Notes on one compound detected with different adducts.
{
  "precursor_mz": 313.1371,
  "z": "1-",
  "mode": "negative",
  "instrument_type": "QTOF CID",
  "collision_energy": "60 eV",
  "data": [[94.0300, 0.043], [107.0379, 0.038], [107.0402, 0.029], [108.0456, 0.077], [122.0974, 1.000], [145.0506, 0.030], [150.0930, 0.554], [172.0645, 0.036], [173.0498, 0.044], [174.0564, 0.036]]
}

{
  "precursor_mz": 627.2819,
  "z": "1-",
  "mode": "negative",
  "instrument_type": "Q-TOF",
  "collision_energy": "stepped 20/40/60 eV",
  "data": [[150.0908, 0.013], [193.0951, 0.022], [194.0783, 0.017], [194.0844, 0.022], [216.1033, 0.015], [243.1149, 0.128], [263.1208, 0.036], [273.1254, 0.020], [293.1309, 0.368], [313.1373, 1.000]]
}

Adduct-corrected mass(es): 314.1444 from 313.1371 as [M-H]-, 314.1446 from 627.2819 as [2M-H]-.
formula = C15H20F2N2O3
fragments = from the [M-H]- precursor, 174.0564 C10H8NO2-; 122.0974 C8H12N-; 108.0456 C6H6NO-; 107.0379 C6H5NO-; 94.0300 C5H4NO-
smiles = OCC1CC(F)(F)CN1C(=O)c1cc(O)nc(CC(C)C)c1
name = 4-[4,4-difluoro-2-(hydroxymethyl)pyrrolidine-1-carbonyl]-6-(2-methylpropyl)pyridin-2-ol
